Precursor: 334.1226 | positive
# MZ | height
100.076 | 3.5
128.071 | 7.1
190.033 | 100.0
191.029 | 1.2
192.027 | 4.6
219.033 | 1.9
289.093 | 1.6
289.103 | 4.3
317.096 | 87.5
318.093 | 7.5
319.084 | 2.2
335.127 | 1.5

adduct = [M+H]+
candidate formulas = C16H17ClFN5 (-1.0 ppm), C16H19N3O3S (+1.8 ppm), C14H21F2N3S2 (+2.5 ppm), C12H25ClFNO4S (-7.1 ppm), C14H18F3N3OS (+9.2 ppm); 68 CHNOPSFCl formulas within 10 ppm
formula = C16H19N3O3S
smiles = CC(C)(CNC(=O)C12CCC(=O)N1c1ccccc1S2)C(N)=O
instrument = Bruker timsTOF Pro 2
collision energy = 20 eV
ccs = 174.5
